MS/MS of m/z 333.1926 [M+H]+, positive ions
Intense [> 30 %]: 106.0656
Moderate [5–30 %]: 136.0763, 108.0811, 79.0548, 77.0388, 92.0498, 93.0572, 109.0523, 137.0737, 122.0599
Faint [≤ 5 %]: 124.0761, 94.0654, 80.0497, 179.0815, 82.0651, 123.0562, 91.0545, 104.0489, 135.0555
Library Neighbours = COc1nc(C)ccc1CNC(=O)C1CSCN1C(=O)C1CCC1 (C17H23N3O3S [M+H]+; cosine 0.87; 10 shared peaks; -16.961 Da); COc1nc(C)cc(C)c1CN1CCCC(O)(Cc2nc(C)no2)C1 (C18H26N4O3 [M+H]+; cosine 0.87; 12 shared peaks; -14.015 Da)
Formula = C17H24N4O3
Precursor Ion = C17H25N4O3+
Fragments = 136.0763 C8H10NO+; 124.0761 C7H10NO+; 122.0599 C7H8NO+; 108.0811 C7H10N+; 106.0656 C7H8N+; 93.0572 C6H7N+; 92.0498 C6H6N+; 77.0388 C6H5+
Smiles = CCc1noc(CC)c1CNC(=O)NCc1ccc(C)nc1OC
Instrument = Bruker timsTOF Pro 2
Collision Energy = 60 eV
Ccs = 171.3
